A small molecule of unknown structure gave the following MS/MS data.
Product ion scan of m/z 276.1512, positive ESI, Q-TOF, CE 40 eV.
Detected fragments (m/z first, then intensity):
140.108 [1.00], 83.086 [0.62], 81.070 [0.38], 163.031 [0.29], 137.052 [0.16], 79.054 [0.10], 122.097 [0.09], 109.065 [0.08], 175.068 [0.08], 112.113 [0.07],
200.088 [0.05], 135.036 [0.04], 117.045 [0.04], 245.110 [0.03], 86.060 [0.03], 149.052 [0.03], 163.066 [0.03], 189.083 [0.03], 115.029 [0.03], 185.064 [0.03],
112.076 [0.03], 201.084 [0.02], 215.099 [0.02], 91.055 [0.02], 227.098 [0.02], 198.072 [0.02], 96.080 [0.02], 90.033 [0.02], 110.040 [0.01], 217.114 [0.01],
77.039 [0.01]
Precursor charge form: [M+H]+
Neutral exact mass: 275.1434
Precursor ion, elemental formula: C15H19FN3O+
Which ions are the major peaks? 175.068 C10H8FN2+; 140.108 C8H14NO+; 137.052 C7H6FN2+; 122.097 C8H12N+; 109.065 C7H9O+; 83.086 C6H11+; 81.070 C6H9+; 79.054 C6H7+
Ion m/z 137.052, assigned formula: C7H6FN2+
m/z 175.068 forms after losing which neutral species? C5H11NO
Best-fit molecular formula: C15H18FN3O
Sum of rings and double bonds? 8
Which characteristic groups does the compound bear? amide, aniline nitrogen, nitrile, benzene ring, aryl fluoride
2D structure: CNC(=O)C1CCC(Nc2cccc(F)c2C#N)CC1
